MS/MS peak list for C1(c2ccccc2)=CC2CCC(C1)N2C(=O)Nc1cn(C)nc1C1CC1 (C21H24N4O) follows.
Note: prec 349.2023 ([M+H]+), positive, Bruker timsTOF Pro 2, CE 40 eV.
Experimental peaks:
ms2 = [(164.083,100),(136.051,35),(91.055,12),(149.059,5),(119.061,3),(169.102,3),(105.071,3),(137.072,3),(122.072,3),(109.077,3),(141.070,3),(68.050,2),(186.128,2)]
Ion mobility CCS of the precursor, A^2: 195.4
